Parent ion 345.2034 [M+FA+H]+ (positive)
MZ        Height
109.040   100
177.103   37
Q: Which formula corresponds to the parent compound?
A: C15H26N2O4
Q: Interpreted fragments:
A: 177.103 C10H13N2O+; 109.040 C5H5N2O+
Q: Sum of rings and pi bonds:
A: 4
Q: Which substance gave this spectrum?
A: 1-(2-methoxyethyl)-4-{2-[1-(methoxymethyl)cyclopropyl]acetyl}-1,4-diazepan-2-one
Q: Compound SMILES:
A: COCCN1CCCN(C(=O)CC2(COC)CC2)CC1=O
Q: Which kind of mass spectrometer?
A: Bruker timsTOF Pro 2
Q: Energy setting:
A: 40 eV
Q: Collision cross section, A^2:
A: 186.1
